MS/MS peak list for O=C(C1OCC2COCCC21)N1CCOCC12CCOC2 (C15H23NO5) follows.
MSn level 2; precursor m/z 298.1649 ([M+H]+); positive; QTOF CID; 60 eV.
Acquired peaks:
<peak mz="79.0546" i="100.0"/> <C6H7+>
<peak mz="97.0651" i="73.4"/> <C6H9O+>
<peak mz="83.0496" i="63.1"/> <C5H7O+>
<peak mz="77.0391" i="51.0"/> <C6H5+>
<peak mz="81.0705" i="41.2"/> <C6H9+>
<peak mz="67.0547" i="20.8"/> <C5H7+>
<peak mz="86.0607" i="16.2"/> <C4H8NO+>
<peak mz="95.0495" i="15.4"/> <C6H7O+>
<peak mz="69.0705" i="14.4"/> <C5H9+>
<peak mz="116.0710" i="12.7"/> <C5H10NO2+>
<peak mz="144.1027" i="12.5"/> <C7H14NO2+>
<peak mz="69.0339" i="11.0"/> <C4H5O+>
<peak mz="109.0651" i="10.6"/> <C7H9O+>
<peak mz="81.0338" i="10.3"/> <C5H5O+>
<peak mz="96.0817" i="9.4"/> <C6H10N+>
<peak mz="98.0603" i="9.2"/> <C5H8NO+>
